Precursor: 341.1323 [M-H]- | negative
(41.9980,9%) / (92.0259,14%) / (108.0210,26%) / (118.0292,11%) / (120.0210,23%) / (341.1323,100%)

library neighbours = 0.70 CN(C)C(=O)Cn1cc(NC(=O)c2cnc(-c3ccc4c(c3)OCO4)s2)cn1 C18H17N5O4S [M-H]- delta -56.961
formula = C19H22N2O2S
precursor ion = C19H21N2O2S-
fragments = 120.0210 C7H4O2-; 118.0292 C7H4NO-; 92.0259 C6H4O-; 41.9980 CNO-
smiles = CCc1ccc(C=NNC(=O)c2ccc(OC3CCCC3)cc2)s1
instrument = Orbitrap ID-X
collision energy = NCE 20/45/60 merged
